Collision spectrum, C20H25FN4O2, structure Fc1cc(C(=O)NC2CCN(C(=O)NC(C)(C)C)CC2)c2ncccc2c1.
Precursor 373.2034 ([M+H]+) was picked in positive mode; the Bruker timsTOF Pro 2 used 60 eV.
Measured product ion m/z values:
> pk 84.082 12
> pk 126.035 6
> pk 146.041 48
> pk 154.041 3
> pk 173.052 92
> pk 174.036 100
